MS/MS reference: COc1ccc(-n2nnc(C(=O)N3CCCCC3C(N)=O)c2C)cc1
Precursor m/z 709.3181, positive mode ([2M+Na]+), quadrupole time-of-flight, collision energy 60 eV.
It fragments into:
Mass         abundance
=========================
149.0692     18
191.0792     12
256.0729     2
366.1545     100
